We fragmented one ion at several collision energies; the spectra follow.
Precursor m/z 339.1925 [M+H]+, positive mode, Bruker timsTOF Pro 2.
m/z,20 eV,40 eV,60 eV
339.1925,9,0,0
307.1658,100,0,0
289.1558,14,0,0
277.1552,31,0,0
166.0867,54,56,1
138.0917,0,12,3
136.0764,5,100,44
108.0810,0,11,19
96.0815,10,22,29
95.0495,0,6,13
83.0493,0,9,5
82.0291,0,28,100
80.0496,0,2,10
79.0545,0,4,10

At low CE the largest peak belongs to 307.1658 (C16H23N2O4+); by high CE, 82.0291 (C4H4NO+) is largest.
- Molecular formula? C17H26N2O5
- Structure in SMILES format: COC1(CO)CCCN(C(=O)C2(c3cc(C)no3)CCOCC2)C1
